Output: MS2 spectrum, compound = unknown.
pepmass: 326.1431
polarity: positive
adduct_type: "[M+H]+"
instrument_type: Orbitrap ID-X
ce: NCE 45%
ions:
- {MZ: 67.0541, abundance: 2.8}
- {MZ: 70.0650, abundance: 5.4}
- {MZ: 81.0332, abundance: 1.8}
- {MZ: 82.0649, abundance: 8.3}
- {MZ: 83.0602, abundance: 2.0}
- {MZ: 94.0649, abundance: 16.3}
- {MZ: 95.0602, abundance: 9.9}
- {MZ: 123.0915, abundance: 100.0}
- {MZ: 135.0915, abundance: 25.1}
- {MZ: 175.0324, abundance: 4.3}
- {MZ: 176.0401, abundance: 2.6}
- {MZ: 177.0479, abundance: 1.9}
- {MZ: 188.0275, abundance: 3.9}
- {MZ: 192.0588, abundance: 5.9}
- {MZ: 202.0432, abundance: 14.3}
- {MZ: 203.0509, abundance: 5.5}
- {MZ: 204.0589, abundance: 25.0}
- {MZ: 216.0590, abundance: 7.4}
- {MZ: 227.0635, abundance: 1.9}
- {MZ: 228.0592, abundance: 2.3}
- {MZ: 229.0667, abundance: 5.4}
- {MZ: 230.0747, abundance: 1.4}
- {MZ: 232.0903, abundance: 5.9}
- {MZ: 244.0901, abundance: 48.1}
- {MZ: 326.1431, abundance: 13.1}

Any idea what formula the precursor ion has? C17H20N5S+
For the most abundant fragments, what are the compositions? 244.0901 C13H14N3S+, 204.0589 C10H10N3S+, 135.0915 C8H11N2+, 123.0915 C7H11N2+, 94.0649 C6H8N+
Composition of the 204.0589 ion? C10H10N3S+
What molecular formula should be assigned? C17H19N5S
Unsaturation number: 11
Structure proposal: Cc1nccn1CC1CN(c2ncnc3sc4c(c23)CCC4)C1
